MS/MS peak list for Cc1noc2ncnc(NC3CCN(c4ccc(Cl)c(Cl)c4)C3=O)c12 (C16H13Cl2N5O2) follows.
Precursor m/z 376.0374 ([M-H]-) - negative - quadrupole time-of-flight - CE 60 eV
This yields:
strong (>30%): 135.021 149.047 [C6H5N4O-] 159.031 [C7H3N4O-] 161.048 175.062 [C8H7N4O-] 187.062 [C9H7N4O-]
medium (5-30%): 106.041 [C5H4N3-] 134.035 [C6H4N3O-] 159.973 [C6H4Cl2N-] 160.015 [C7H2N3O2-] 174.054 187.026 [C8H3N4O2-]
